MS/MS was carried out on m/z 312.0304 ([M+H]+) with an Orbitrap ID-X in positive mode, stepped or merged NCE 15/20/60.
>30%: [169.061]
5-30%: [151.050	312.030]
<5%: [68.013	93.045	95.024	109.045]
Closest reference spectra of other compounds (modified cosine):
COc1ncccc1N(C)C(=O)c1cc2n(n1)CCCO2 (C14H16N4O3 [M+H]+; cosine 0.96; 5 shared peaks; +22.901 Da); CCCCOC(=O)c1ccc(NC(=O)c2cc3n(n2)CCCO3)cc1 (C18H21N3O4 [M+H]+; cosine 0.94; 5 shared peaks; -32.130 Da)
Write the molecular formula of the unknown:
C13H11Cl2N3O2
Major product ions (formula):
151.050 C7H7N2O2+, 95.024 C4H3N2O+
DBE:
9
What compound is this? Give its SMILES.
O=C(Nc1ccc(Cl)cc1Cl)c1cc2n(n1)CCCO2
